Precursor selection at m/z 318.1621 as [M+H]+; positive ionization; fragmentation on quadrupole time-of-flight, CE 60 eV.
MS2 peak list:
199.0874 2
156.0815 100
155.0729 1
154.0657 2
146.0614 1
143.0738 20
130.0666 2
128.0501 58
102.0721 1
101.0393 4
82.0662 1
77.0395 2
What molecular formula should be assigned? C17H20FN3O2
Predicted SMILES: O=C(NCCc1ccc2ccccc2n1)N1CC(F)CC1CO
